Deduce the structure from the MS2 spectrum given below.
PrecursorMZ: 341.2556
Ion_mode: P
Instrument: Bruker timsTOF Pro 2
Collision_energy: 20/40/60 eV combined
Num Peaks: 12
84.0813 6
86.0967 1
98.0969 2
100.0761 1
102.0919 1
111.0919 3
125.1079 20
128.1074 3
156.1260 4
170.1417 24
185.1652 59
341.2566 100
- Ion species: [M+H]+
- Write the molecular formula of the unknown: C17H32N4O3
- SMILES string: CC(=O)N1CCN(C(=O)C(C)N2CCN(CC(C)O)C(C)C2)CC1
